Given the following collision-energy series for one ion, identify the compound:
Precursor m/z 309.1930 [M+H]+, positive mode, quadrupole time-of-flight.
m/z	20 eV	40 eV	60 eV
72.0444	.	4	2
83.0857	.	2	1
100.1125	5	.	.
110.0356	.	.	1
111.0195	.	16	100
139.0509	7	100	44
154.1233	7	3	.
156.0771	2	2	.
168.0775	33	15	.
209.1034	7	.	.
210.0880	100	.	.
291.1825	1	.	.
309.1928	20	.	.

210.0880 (C9H12N3O3+) is most intense at low collision energy but is overtaken by 111.0195 (C4H3N2O2+) at high collision energy.
Q: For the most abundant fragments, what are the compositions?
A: 210.0880 C9H12N3O3+, 168.0775 C7H10N3O2+, 139.0509 C6H7N2O2+, 111.0195 C4H3N2O2+
Q: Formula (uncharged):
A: C15H24N4O3
Q: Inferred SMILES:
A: CCOc1cc(C(=O)NCCC(=O)NC2CCCCC2)n[nH]1
